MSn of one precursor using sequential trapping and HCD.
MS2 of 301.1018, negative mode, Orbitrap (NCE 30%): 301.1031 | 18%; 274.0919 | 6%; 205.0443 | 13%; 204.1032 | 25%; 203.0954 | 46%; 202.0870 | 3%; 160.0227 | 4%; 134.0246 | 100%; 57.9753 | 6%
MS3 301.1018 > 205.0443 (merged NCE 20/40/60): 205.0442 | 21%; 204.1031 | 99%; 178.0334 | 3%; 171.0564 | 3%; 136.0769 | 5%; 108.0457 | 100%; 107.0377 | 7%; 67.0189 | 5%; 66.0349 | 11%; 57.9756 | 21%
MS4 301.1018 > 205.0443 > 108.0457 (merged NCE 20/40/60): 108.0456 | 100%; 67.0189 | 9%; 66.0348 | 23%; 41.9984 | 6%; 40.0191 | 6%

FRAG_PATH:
C16H17N2O2S- -(C6H8O)-> C10H9N2OS- -(C4H3NS)-> C6H6NO-
What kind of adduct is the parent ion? [M-H]-
Molecular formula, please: C16H18N2O2S
Best-matching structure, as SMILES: c1(OCc2cscn2)cccc(NC(=O)C2CCCC2)c1
